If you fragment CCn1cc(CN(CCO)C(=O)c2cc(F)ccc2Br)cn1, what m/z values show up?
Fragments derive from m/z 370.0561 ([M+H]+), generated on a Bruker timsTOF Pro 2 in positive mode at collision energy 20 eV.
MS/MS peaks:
{81.045, 6%} {109.076, 95%}[C6H9N2+] {200.935, 13%}[C7H3BrFO+] {244.961, 10%}[C9H7BrFO2+] {273.987, 13%}[C10H10BrFNO2+] {370.056, 100%}[C15H18BrFN3O2+]
